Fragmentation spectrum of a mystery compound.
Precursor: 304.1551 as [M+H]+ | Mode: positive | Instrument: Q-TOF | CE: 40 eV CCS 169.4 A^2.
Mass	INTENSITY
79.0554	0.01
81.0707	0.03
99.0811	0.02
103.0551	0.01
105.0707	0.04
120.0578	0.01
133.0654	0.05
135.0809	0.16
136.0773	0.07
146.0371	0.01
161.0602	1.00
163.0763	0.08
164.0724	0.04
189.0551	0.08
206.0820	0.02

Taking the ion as [M+H]+, the neutral mass is 304.1551 - 1.0073 = 303.1478 Da.
Entry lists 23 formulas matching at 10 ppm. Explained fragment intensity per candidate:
C17H21NO4 +2.5 ppm, 100%
C12H22ClN5O2 +5.3 ppm, 89%
C15H18FN5O -5.7 ppm, 91%
C8H20F3N7S +8.3 ppm, 95%
Fragment-based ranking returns C17H21NO4; error = +2.5 ppm, RDBE = 8.
Assigned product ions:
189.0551 C11H9O3+, loss of C6H13NO
163.0763 C10H11O2+, loss of C7H11NO2
161.0602 C10H9O2+, loss of C7H13NO2
136.0773 C8H10NO+, loss of C9H12O3
135.0809 C9H11O+, loss of C8H11NO3
Likely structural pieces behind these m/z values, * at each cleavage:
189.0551 *C(=O)Cc1coc2cc(OC)ccc12
163.0763 *Cc1coc2cc(OC)ccc12
161.0602 *Cc1coc2cc(OC)ccc12
These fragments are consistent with 2-(6-methoxy-1-benzofuran-3-yl)-N-(4-methyloxan-4-yl)acetamide, C17H21NO4 (c1cc2c(CC(=O)NC3(C)CCOCC3)coc2cc1OC).
